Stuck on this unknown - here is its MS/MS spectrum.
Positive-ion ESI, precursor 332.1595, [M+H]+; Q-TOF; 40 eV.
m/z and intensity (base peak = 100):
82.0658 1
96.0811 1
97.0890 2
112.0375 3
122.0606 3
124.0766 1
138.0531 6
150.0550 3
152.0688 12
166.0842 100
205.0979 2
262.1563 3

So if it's [M+H]+, the molecule itself is 332.1595 - 1.0073 = 331.1522 Da.
44 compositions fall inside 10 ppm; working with C15H20F3N3O2 (+4.4 ppm; RDBE 6).
The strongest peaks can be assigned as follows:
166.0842 C7H11F3N+, loss of C8H10N2O2
152.0688 C6H9F3N+, loss of C9H12N2O2
150.0550 C8H8NO2+, loss of C7H13F3N2
138.0531 C5H7F3N+, loss of C10H14N2O2
These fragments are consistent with 2-methoxy-6-methyl-N-[1-methyl-6-(trifluoromethyl)piperidin-3-yl]pyridine-4-carboxamide, C15H20F3N3O2 (COc1cc(C(=O)NC2CCC(C(F)(F)F)N(C)C2)cc(C)n1).
